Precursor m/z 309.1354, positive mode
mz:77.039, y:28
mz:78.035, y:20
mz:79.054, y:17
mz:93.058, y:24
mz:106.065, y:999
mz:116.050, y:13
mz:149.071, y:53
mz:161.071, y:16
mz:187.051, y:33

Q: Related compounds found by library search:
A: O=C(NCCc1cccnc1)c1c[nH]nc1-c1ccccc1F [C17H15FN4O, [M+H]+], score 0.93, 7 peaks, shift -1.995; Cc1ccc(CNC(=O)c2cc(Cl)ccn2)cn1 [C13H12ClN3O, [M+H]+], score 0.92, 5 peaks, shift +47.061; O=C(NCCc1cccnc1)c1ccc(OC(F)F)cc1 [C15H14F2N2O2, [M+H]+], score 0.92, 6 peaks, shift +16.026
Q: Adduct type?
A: [M+H]+
Q: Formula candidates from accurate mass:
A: C12H19F3N4S (-0.4 ppm), C14H17FN4O3 (-1.1 ppm), C17H16N4O2 (+2.6 ppm), C9H20N6O4S (+4.7 ppm), C16H20O6 (+6.9 ppm); 36 CHNOPSFCl formulas within 10 ppm
Q: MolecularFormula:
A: C17H16N4O2
Q: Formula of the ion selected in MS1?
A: C17H17N4O2+
Q: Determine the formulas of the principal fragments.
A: 187.051 C10H7N2O2+, 149.071 C8H9N2O+, 106.065 C7H8N+
Q: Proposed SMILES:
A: N(CCc1ccncc1)C(=O)Nc1cc(-c2ccccc2)on1
Q: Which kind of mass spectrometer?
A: Bruker timsTOF Pro 2
Q: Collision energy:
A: 40 eV
Q: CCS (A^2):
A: 182.4
